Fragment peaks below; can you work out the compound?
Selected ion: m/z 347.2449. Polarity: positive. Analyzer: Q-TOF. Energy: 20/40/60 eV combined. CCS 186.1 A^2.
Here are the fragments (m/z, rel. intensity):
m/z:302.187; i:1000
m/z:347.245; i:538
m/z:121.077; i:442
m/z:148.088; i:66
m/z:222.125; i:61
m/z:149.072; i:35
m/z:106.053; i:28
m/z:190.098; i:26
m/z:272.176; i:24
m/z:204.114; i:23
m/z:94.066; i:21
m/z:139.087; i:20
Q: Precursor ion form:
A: [M+H]+
Q: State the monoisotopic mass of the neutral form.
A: 346.2369
Q: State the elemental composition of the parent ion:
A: C19H31N4O2+
Q: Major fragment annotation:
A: 302.187 C17H24N3O2+, 222.125 C11H16N3O2+, 149.072 C8H9N2O+, 148.088 C8H10N3+, 121.077 C7H9N2+
Q: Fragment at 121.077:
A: C7H9N2+
Q: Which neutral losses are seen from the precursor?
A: C2H7N (dimethylamine or ethylamine) to 302.187
Q: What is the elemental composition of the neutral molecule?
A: C19H30N4O2
Q: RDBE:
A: 7
Q: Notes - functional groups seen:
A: amide, tertiary amine, pyridine, morpholine
Q: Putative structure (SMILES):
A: CN(C)CC1COC2(CCCC2)CN1C(=O)c1cc(N(C)C)ccn1
